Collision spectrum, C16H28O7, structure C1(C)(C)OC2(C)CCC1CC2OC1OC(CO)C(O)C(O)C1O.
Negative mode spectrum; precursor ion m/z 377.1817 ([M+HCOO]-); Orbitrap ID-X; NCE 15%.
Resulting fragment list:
377.1802/0.597
331.1746/0.078 [C16H27O7-]
293.0657/0.039
44.9979/1.000 [CHO2-]
